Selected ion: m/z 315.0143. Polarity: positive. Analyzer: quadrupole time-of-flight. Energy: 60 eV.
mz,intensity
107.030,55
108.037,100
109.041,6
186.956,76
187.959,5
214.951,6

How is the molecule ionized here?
[M+H]+
Molecular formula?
C12H12BrFN2O2
SMILES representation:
c1(Br)cc(F)cc(C(=O)NC2CCNC2=O)c1C
Best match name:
3-bromo-5-fluoro-2-methyl-N-[(3S)-2-oxopyrrolidin-3-yl]benzamide
